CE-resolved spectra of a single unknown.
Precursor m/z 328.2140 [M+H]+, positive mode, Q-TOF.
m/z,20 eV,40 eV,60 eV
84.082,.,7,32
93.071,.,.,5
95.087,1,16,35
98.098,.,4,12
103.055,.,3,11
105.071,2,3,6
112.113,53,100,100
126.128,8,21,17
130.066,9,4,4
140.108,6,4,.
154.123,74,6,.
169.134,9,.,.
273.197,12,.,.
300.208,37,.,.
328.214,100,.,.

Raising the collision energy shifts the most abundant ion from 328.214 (C18H26N5O+) to 112.113 (C7H14N+).
1. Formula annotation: C18H25N5O
2. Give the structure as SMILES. CCC1CCCCN1C(=O)Cn1nnc(Cc2ccccc2C)n1
